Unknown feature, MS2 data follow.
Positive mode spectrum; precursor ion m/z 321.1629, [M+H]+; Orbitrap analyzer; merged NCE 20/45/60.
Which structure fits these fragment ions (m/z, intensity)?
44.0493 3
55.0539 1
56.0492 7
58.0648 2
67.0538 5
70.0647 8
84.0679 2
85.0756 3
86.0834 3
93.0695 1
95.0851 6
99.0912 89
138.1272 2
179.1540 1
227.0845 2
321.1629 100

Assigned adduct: [M+H]+. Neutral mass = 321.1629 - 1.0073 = 320.1556 Da.
Of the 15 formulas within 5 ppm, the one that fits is C17H24N2O2S (-0.7 ppm, RDBE 7).
How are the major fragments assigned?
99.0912 C5H11N2+, loss of C12H14O2S
95.0851 C7H11+, loss of C10H14N2O2S
70.0647 C4H8N+, loss of C13H17NO2S
67.0538 C5H7+, loss of C12H18N2O2S
56.0492 C3H6N+, loss of C14H19NO2S
Fragments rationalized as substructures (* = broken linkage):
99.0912 *CN1CCN(*)CC1
95.0851 *CC1CC=CCC1
67.0538 *CC=CCC*
Everything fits O=S(=O)(c1ccccc1)N1CCN(CC2CC=CCC2)CC1, a C17H24N2O2S molecule.
